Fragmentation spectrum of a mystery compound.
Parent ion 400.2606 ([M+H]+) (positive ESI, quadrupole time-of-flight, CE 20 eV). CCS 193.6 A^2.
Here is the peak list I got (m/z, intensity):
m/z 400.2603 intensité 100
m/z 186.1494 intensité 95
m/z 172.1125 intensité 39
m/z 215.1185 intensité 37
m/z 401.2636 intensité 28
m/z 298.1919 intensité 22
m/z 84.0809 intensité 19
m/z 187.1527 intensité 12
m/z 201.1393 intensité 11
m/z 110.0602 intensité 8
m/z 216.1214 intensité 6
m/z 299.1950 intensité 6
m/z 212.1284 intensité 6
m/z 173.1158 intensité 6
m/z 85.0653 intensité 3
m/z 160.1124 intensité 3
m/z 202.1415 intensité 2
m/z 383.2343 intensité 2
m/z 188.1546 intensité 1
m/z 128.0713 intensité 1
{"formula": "C23H33N3O3", "smiles": "Cc1ccc2c(CCNC(=O)N3CCC(OCC4CCCO4)CC3)cn(C)c2c1"}
